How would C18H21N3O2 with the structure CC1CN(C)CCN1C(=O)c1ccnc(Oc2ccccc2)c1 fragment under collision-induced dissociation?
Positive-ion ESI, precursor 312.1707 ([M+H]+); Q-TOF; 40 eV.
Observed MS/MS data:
- S (above 30% of base peak): 115.055 142.066 [C10H8N+] 198.056 [C12H8NO2+]
- M (5-30%): 77.039 [C6H5+] 98.084 [C5H10N2+] 104.050 113.108 [C6H13N2+] 143.050 170.061 [C11H8NO+] 172.076 [C11H10NO+] 241.097 [C14H13N2O2+] 255.113 [C15H15N2O2+]
